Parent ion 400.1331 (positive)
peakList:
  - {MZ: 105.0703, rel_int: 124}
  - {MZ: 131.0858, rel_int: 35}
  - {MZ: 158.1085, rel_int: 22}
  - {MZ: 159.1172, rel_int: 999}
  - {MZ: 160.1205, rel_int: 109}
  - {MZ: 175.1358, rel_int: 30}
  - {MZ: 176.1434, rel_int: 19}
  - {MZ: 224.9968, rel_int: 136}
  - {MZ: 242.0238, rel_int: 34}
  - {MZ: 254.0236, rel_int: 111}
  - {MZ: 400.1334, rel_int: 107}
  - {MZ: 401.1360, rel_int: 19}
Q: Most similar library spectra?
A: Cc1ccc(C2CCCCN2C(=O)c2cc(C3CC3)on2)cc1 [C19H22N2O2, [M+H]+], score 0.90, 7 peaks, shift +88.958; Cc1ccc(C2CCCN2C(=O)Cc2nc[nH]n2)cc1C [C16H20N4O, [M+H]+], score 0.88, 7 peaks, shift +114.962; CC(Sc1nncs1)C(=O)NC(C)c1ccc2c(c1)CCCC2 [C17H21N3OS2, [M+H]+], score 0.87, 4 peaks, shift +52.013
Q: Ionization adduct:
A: [M+H]+
Q: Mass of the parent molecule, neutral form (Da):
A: 399.1253
Q: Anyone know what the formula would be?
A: C20H21N3O4S
Q: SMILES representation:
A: Cc1ccc(C2CCCCN2S(=O)(=O)c2ccc3[nH]c(=O)[nH]c(=O)c3c2)cc1
Q: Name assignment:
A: 6-{[2-(4-methylphenyl)piperidin-1-yl]sulfonyl}-1,2,3,4-tetrahydroquinazoline-2,4-dione
Q: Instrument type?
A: Bruker timsTOF Pro 2
Q: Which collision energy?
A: 20 eV
Q: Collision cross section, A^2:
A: 184.8
